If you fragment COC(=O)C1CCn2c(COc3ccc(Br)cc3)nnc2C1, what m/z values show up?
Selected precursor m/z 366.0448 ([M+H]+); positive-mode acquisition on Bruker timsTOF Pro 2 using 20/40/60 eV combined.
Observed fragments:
m/z (Th): 195.101; 366.045; 136.088; 194.093; 134.072; 180.077; 287.127
Rel. Int.: 100; 87; 86; 13; 12; 7; 3
ion: -; C15H17BrN3O3+; C7H10N3+; C9H12N3O2+; C7H8N3+; C8H10N3O2+; C15H17N3O3+
Ion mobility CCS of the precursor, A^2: 177.3
